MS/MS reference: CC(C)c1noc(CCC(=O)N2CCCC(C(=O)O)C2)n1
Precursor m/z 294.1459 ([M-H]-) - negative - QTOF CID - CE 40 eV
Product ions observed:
<mz>95.0240 121.0770 128.0710</mz>
<ab>14 6 100</ab>
CCS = 187.0
